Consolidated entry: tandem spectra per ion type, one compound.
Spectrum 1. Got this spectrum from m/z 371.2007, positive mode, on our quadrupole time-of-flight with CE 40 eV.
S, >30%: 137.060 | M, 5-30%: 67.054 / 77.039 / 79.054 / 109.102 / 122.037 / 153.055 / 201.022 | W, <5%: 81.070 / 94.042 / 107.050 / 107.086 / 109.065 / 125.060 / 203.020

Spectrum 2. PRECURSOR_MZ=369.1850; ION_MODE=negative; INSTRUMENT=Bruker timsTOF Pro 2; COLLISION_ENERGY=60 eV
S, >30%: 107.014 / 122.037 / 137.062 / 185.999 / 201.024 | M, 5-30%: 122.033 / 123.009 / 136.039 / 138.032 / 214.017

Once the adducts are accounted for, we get 370.1934 from 371.2007 as [M+H]+, 370.1923 from 369.1850 as [M-H]-.
{"formula": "C18H30N2O4S", "fragments": "from the [M-H]- precursor, 214.017 C8H8NO4S-; 201.024 C8H9O4S-; 185.999 C7H6O4S-; 137.062 C8H9O2-; 122.037 C7H6O2-", "smiles": "COc1ccc(S(=O)(=O)NCC2(N(C)C)CCCC(C)C2)cc1OC"}
